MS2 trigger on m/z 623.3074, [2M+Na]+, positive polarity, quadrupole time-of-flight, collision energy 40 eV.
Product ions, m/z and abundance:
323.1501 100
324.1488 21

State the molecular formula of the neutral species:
C16H20N4O2
RDB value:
9
